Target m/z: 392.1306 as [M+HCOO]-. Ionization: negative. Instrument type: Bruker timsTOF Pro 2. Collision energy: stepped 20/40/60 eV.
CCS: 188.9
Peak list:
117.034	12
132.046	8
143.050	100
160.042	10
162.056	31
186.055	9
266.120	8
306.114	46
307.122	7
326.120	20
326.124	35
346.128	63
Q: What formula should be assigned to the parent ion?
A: C20H20F2NO5-
Q: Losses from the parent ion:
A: CH2O2 (formic acid from the adduct) to 346.128
Q: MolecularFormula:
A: C19H19F2NO3
Q: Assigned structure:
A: O=C(NCc1cccc(CO)c1)C1Cc2ccccc2OC1C(F)F
Q: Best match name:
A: rac-(2R,3R)-2-(difluoromethyl)-N-{[3-(hydroxymethyl)phenyl]methyl}-3,4-dihydro-2H-1-benzopyran-3-carboxamide
